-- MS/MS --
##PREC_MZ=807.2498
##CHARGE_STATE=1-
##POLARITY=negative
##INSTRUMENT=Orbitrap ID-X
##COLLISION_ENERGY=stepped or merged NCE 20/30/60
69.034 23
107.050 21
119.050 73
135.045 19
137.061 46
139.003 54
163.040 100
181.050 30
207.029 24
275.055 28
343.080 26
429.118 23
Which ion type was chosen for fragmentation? [M-H]-. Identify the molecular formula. C41H44O17. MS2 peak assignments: 163.040 C9H7O3-, 139.003 C6H3O4-, 119.050 C8H7O-. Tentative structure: C1(OC2OC(CO)C(O)C(O)C2O)OC=C(C(=O)OCCc2ccc(O)c(O)c2)C(CC(=O)OCCc2ccc(O)c(O)c2)C1=CCOC(=O)C=Cc1ccccc1.
